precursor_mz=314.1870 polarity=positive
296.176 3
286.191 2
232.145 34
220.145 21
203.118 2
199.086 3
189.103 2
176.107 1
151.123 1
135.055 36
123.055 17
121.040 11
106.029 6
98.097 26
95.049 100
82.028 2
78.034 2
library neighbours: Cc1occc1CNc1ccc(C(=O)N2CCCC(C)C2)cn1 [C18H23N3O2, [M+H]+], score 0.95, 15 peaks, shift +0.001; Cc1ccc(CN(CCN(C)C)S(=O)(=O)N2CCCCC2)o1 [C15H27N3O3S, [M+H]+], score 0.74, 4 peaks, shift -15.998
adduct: [M+H]+
neutral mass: 313.1790
candidate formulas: C13H26F3N3S (-0.7 ppm), C9H25FN7O2P (+1.9 ppm), C18H23N3O2 (+2.2 ppm), C15H27ClF3N (+4.2 ppm); 25 CHNOPSFCl formulas within 10 ppm
formula: C18H23N3O2
precursor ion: C18H24N3O2+
fragments: 232.145 C13H18N3O+; 135.055 C7H7N2O+; 95.049 C6H7O+
smiles: Cc1occc1CNc1ccc(C(=O)N2CCC(C)CC2)cn1
instrument: Bruker timsTOF Pro 2
collision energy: 40 eV
ccs: 182.7
